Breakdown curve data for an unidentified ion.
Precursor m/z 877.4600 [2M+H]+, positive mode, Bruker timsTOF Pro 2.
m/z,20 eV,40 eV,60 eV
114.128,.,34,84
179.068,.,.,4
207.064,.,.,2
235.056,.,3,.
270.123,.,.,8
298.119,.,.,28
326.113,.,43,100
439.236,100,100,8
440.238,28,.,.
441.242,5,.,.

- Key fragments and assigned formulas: 326.113 C17H16N3O4+, 298.119 C16H16N3O3+, 114.128 C7H16N+
- Provide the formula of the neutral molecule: C24H30N4O4
- Enter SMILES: CC1CCCC(C)N1C(=O)Cn1nc2c(cc1=O)CN(C(=O)OCc1ccccc1)CC2
